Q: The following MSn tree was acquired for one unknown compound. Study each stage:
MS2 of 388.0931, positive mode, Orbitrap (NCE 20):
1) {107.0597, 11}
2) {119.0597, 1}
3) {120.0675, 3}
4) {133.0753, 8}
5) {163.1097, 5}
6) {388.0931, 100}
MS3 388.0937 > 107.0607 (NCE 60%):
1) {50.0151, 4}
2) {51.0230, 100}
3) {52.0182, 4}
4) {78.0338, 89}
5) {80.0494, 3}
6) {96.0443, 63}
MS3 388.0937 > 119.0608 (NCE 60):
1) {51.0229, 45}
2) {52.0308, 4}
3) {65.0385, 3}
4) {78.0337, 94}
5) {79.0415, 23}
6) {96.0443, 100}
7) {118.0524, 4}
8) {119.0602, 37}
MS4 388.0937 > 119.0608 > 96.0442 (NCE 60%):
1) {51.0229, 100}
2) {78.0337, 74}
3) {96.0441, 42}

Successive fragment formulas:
C16H17F3N3O3S+ -(C10H10F3NO3S)-> C6H7N2+
C16H17F3N3O3S+ -(C9H10F3NO3S)-> C7H7N2+
- By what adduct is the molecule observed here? [M+H]+
- Anyone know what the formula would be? C16H16F3N3O3S
- Assigned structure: CN(C1CN(c2ccccn2)C1)S(=O)(=O)c1ccccc1OC(F)(F)F
